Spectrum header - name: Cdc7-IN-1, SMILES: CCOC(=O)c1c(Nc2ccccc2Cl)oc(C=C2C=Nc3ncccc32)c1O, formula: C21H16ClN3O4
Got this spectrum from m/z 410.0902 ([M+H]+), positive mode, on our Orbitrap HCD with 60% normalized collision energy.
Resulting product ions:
**LARGE, above 30% of base peak** 143.0604,159.0553
**MEDIUM, 5-30%** 126.0105,131.0604,145.0397,154.0054,240.0059
**SMALL, below 5%** 68.9971,134.0599,142.0526,169.0397,178.0054
